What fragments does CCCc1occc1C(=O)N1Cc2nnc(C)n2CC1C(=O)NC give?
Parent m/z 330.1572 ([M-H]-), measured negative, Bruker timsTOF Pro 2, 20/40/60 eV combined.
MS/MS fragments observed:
Masse 235.1086, Int. 100
Masse 163.0623, Int. 16
Masse 166.0864, Int. 11
Masse 178.0876, Int. 10
Masse 125.0347, Int. 10
Masse 109.0660, Int. 8
Masse 273.1354, Int. 8
Masse 109.0516, Int. 6
Ion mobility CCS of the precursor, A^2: 187.4
